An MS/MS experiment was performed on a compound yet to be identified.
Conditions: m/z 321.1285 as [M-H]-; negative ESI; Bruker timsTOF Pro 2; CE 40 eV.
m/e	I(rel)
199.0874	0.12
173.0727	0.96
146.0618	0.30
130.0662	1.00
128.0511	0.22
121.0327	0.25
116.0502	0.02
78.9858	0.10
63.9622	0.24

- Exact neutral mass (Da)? 322.1351
- Top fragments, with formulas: 199.0874 C12H11N2O-, 173.0727 C10H9N2O-, 130.0662 C9H8N-, 128.0511 C9H6N-, 121.0327 C4H9O2S-, 78.9858 CH3O2S-, 63.9622 O2S-
- Which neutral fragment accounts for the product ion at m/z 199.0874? C4H10O2S
- Formula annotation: C16H22N2O3S
- What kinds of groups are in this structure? amide; benzene ring; indole
- Structure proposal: CC(C)(C)S(=O)(=O)CCNC(=O)Cc1c[nH]c2ccccc12
